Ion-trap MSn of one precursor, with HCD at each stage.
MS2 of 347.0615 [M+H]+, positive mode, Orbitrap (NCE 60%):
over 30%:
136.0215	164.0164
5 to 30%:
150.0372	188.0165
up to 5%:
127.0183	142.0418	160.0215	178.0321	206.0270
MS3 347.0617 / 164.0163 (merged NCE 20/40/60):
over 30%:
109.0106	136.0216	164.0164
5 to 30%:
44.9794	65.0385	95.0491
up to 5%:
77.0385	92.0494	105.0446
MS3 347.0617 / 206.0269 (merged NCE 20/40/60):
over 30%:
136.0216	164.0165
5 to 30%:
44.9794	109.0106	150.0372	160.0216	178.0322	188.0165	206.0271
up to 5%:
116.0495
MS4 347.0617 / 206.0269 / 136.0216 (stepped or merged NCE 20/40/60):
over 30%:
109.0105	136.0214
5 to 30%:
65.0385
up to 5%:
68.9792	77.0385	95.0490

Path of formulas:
C17H16ClN2O2S+, minus C9H10ClNO gives C8H6NOS+
C17H16ClN2O2S+, minus C7H8ClN gives C10H8NO2S+, minus C3H2O2 gives C7H6NS+
1. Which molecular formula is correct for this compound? C17H15ClN2O2S
2. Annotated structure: C1(=O)Nc2ccccc2SC1CC(=O)N(C)c1ccc(Cl)cc1
3. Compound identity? N-(4-chlorophenyl)-N-methyl-2-(3-oxo-3,4-dihydro-2H-1,4-benzothiazin-2-yl)acetamide
